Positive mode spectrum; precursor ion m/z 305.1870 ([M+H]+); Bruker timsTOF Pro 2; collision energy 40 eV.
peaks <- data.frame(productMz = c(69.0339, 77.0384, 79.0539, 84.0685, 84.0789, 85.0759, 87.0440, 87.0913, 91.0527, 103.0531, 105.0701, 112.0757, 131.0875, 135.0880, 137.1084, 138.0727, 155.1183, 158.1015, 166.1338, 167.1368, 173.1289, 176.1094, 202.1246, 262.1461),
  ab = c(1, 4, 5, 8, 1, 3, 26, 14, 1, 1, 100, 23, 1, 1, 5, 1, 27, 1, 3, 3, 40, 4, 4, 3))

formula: C17H24N2O3
smiles: c1cccc(CC(=O)N2CCN(CCCC(=O)O)CC2)c1C
